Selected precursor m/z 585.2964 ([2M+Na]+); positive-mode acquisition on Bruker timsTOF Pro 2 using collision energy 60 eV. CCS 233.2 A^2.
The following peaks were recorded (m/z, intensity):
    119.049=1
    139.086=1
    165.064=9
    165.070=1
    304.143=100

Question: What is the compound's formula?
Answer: C14H20FN3O2
Question: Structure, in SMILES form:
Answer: CC(C)(CNC(=O)NCCc1cccc(F)c1)C(N)=O
